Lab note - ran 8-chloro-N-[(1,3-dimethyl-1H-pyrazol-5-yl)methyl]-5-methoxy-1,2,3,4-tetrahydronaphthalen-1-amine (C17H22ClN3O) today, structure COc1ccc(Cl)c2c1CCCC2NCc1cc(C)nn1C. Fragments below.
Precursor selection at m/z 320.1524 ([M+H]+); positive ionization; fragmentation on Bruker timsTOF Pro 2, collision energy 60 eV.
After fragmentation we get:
Product m/z	Int.
91.055	6
97.076	14
109.076	37
115.055	21
117.070	40
125.016	15
126.103	2
127.054	10
128.062	10
129.070	19
130.042	2
141.011	3
144.058	17
145.065	100
155.026	6
159.081	29
160.089	55
165.011	3
180.034	2
195.058	2
CCS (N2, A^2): 175.9
